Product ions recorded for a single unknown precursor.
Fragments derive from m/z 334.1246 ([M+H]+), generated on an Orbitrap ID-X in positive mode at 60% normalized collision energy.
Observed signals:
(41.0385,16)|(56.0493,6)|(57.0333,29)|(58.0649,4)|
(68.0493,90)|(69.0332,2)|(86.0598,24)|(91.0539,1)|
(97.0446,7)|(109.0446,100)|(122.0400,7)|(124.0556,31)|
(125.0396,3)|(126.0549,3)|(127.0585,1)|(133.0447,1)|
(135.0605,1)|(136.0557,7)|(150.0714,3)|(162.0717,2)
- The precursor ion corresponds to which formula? C18H18F2NO3+
- Interpreted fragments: 124.0556 C7H7FN+, 122.0400 C7H5FN+, 109.0446 C7H6F+, 97.0446 C6H6F+, 86.0598 C4H8NO+, 68.0493 C4H6N+, 57.0333 C3H5O+, 41.0385 C3H5+
- Formula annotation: C18H17F2NO3
- Write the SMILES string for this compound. OCC12COC(c3ccc(F)cc3)N1C(c1ccc(F)cc1)OC2
